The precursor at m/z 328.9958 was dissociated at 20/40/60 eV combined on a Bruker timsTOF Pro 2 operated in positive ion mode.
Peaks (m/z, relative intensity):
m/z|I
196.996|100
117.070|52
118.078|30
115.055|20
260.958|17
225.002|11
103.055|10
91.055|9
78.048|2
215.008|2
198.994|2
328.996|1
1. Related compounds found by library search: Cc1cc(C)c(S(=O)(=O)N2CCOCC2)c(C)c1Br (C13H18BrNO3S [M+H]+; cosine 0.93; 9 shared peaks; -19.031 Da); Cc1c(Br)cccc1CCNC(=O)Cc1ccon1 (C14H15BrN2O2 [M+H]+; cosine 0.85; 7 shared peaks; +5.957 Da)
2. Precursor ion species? [M+H]+
3. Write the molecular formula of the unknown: C12H13BrN2O2S
4. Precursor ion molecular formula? C12H14BrN2O2S+
5. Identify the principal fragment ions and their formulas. 260.958 C9H10BrO2S+; 196.996 C9H10Br+; 118.078 C9H10+; 117.070 C9H9+; 115.055 C9H7+
6. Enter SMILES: Cc1cc(C)c(S(=O)(=O)n2cccn2)c(C)c1Br
